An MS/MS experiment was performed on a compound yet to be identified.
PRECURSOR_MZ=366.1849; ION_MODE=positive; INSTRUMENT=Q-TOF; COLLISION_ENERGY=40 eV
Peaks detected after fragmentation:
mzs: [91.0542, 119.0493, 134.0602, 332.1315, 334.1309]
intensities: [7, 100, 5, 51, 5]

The [M+NH4]+ assignment implies a neutral mass of 366.1849 - 18.0338 = 348.1511 Da.
The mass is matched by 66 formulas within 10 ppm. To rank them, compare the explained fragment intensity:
C18H24N2O3S +0.9 ppm, 100%
C12H25N6O2PS +3.9 ppm, 100%
C11H21FN8O2S +5.3 ppm, 100%
C14H23F2N4O2P -4.6 ppm, 97%
Fragment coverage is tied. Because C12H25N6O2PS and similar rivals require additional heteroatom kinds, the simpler C18H24N2O3S is chosen (+0.9 ppm; RDBE 8).
Explaining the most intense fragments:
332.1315 C18H22NO3S+, loss of H6N2
134.0602 C8H8NO+, loss of C10H20N2O2S
119.0493 C8H7O+, loss of C10H21N3O2S
91.0542 C7H7+, loss of C11H21N3O3S; benzyl/tropylium
Pretty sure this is 3-{[(1S,5R,7R)-10,10-dimethyl-3,3-dioxo-3lambda6-thia-4-azatricyclo[5.2.1.0,1,5]decan-4-yl]methyl}benzamide, C18H24N2O3S, SMILES CC1(C)C2CCC13CS(=O)(=O)N(Cc1cccc(C(N)=O)c1)C3C2.
